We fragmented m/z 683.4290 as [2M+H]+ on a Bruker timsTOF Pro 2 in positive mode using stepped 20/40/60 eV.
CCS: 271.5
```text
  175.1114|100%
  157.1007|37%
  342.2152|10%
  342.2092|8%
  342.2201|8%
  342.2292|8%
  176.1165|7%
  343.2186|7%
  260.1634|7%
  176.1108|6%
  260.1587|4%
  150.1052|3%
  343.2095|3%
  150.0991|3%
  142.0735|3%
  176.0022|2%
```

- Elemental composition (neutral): C20H27N3O2
- Which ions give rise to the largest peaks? 260.1634 C16H22NO2+, 175.1114 C12H15O+, 157.1007 C12H13+
- Please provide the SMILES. CCC(C)(C)c1ccccc1C(=O)NC1CCOC1c1cnn(C)c1
